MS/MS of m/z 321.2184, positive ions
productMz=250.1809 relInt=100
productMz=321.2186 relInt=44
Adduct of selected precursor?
[M+H]+
What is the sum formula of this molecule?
C18H28N2O3
Formula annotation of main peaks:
250.1809 C15H24NO2+
Groups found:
amide; methoxy; primary amine; benzene ring; piperidine
Name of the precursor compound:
2-amino-1-{2-[2-(3,4-dimethoxyphenyl)ethyl]piperidin-1-yl}propan-1-one
Any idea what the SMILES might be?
COc1ccc(CCC2CCCCN2C(=O)C(C)N)cc1OC
Instrument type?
Bruker timsTOF Pro 2
Collision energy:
20 eV
